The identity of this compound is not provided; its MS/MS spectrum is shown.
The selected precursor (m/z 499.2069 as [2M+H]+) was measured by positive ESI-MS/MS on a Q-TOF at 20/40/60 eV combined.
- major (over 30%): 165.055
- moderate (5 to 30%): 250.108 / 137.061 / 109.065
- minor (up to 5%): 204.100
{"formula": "C13H15NO4", "name": "2-(cyclopropylformamido)-2-(4-methoxyphenyl)acetic acid", "smiles": "c1(OC)ccc(C(NC(=O)C2CC2)C(=O)O)cc1"}
